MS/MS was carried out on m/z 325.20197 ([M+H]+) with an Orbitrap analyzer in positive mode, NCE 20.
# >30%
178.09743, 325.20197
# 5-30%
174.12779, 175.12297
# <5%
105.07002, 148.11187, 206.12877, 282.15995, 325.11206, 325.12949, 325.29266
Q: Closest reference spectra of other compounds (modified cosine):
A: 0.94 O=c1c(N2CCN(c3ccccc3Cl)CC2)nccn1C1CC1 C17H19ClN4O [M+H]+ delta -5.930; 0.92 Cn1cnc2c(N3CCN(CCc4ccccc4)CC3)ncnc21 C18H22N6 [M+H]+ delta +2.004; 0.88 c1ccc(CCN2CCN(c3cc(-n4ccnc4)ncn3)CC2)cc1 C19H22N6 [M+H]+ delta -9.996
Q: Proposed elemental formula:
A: C19H24N4O
Q: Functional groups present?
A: tertiary amine, benzene ring, piperazine
Q: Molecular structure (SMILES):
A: O=c1c(N2CCN(CCc3ccccc3)CC2)nccn1C1CC1
